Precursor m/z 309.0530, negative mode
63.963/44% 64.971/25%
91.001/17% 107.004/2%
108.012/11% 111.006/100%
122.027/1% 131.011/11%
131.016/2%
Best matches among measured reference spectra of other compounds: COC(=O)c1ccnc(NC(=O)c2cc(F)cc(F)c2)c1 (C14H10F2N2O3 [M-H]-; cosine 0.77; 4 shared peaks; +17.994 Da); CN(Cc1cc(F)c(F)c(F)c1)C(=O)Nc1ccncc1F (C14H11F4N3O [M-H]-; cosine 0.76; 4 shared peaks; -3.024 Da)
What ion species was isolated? [M-H]-
MolecularFormula: C11H13F3N2O3S
Ion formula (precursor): C11H12F3N2O3S-
Can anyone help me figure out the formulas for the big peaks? 131.011 C6H2F3-, 108.012 C2H6NO2S-, 64.971 HO2S-, 63.963 O2S-
Anyone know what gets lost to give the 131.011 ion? C5H10N2O3S
Structure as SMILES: O=C(NCCS(=O)(=O)NCC)c1ccc(F)c(F)c1F
Known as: N-[2-(ethylsulfamoyl)ethyl]-2,3,4-trifluorobenzamide
MS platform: Bruker timsTOF Pro 2
Collision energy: 60 eV
Collision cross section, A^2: 160.7
